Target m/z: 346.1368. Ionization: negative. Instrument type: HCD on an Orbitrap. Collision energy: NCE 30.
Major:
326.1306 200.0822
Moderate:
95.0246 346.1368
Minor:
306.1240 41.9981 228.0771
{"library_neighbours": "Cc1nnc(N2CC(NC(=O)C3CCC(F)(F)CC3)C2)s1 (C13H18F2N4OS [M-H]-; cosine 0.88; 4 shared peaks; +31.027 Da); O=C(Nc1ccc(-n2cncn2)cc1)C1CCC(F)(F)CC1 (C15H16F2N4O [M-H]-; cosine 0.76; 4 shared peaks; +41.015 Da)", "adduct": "[M-H]-", "formula": "C18H19F2N3O2", "rdbe": "10", "smiles": "O=C(Nc1cccc(Cn2cccnc2=O)c1)C1CCCC(F)(F)C1"}
